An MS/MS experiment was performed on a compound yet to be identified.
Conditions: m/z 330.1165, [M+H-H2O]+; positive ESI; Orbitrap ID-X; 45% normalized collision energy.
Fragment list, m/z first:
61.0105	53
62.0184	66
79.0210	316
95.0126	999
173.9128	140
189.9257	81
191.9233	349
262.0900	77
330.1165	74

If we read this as [M+H-H2O]+, the neutral should be 330.1165 + 17.0033 = 347.1198 Da.
Exam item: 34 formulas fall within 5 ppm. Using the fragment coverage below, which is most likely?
C12H27Cl2N3O2S -0.9 ppm, 73%
C15H22FNO5S -1.4 ppm, 73%
C18H21NO4S +1.9 ppm, 73%
Fragment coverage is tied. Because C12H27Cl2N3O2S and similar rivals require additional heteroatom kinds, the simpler C18H21NO4S is chosen (+1.9 ppm; RDBE 9).
Product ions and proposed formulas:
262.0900 C14H16NO2S+, loss of C4H4O
95.0126 C5H3O2+, loss of C13H17NOS
Taken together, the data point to CaCCinh-A01 (C18H21NO4S; CC(C)(C)C1CCc2c(sc(NC(=O)c3ccco3)c2C(=O)O)C1).
Closely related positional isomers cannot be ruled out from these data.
